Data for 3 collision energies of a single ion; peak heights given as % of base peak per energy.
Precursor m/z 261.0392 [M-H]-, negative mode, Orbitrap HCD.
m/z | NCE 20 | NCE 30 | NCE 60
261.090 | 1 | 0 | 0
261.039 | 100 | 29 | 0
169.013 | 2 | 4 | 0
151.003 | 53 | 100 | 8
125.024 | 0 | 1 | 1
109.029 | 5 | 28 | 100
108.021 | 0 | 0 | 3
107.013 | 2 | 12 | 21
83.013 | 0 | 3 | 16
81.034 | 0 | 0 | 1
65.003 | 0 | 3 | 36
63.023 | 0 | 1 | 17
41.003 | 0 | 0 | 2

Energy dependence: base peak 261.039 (C13H9O6-) at low CE -> 109.029 (C6H5O2-) at high CE.
Interpreted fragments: 151.003 C7H3O4-, 109.029 C6H5O2-, 107.013 C6H3O2-, 63.023 C5H3-
Candidate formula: C13H10O6
Can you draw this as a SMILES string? O=C(c1ccc(O)c(O)c1)c1c(O)cc(O)cc1O
What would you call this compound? Maclurin
